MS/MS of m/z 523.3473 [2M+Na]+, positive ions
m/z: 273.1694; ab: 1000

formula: C13H22N4O
fragments: 273.1694 C13H22N4NaO+
instrument: Bruker timsTOF Pro 2
collision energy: 40 eV
ccs: 237.0
